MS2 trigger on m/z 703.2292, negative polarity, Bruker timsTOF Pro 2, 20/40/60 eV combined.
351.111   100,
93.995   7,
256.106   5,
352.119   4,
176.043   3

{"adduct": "[2M-H]-", "formula": "C13H19F3N4O2S", "fragments": "256.106 C12H13F3N3-", "groups": "sulfonamide, piperidine, pyrimidine, trifluoromethyl", "name": "N-({1-[4-methyl-6-(trifluoromethyl)pyrimidin-2-yl]piperidin-4-yl}methyl)methanesulfonamide", "smiles": "CS(=O)(=O)NCC1CCN(c2nc(C)cc(C(F)(F)F)n2)CC1"}
